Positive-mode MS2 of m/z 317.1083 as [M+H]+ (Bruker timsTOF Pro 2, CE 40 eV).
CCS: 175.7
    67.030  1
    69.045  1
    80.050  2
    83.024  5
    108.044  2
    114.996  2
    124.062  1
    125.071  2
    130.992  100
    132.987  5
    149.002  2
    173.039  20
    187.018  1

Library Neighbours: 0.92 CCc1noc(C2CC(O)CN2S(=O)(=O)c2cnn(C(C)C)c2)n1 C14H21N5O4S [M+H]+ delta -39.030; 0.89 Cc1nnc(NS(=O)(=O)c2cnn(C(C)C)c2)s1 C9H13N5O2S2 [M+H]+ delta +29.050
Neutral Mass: 316.1005
Formula: C12H17FN4O3S
Name: N-[5-(2-fluoropropan-2-yl)-1,2-oxazol-3-yl]-1-(propan-2-yl)-1H-pyrazole-4-sulfonamide
Smiles: CC(C)n1cc(S(=O)(=O)Nc2cc(C(C)(C)F)on2)cn1
